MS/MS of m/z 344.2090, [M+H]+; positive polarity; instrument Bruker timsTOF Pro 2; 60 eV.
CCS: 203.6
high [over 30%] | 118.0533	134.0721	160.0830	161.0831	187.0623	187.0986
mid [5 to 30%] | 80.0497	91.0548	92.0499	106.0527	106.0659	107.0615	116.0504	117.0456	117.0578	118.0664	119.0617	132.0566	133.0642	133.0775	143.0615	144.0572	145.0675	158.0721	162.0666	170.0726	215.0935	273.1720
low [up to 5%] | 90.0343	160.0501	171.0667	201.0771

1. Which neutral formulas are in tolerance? C18H25N5O2 (+2.6 ppm), C12H27F2N5O4 (-4.0 ppm), C14H31ClFN3O3 (-6.0 ppm), C16H24F3N5 (+9.7 ppm); 28 CHNOPSFCl formulas within 10 ppm
2. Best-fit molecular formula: C18H25N5O2
3. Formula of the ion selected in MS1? C18H26N5O2+
4. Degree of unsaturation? 9
5. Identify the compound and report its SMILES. c1(NC(=O)C(C)NC(=O)CCC(C)(C)C)ccc(-n2cncn2)cc1
